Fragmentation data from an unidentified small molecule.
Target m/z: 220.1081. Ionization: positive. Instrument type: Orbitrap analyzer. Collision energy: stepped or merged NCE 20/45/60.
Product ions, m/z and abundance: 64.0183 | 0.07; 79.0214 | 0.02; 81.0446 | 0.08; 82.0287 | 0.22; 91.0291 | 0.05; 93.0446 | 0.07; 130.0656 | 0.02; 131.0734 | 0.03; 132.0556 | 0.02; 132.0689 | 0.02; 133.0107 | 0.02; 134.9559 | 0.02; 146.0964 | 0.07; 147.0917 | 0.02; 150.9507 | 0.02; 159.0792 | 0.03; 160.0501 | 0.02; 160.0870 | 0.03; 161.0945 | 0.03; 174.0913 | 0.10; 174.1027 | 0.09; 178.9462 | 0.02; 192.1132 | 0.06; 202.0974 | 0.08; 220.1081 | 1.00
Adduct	[M+H]+
Neutral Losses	H2O (water) to 202.0974, CH2O2 (formic acid (or H2O + CO)) to 174.1027
Formula	C11H13N3O2
Groups	carboxylic acid; pyrazole
Smiles	c1(C(=O)O)cnn(C)c1-n1c(C)ccc1C
Name	5-(2,5-dimethyl-1H-pyrrol-1-yl)-1-methyl-1H-pyrazole-4-carboxylic acid
